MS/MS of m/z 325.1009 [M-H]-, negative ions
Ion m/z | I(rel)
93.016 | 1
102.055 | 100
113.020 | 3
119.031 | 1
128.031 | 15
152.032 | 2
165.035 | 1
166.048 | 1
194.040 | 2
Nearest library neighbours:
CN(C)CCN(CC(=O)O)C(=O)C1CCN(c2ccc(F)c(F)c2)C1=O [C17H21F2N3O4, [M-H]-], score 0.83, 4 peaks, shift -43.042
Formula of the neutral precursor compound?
C15H16F2N2O4
Q: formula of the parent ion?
C15H15F2N2O4-
Main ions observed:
128.031 C6H4F2N-; 102.055 C4H8NO2-
Write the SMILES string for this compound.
CC(C(=O)O)N(C)C(=O)C1CCN(c2cc(F)cc(F)c2)C1=O
Which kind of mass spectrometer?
Bruker timsTOF Pro 2
Energy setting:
60 eV
CCS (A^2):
261.9
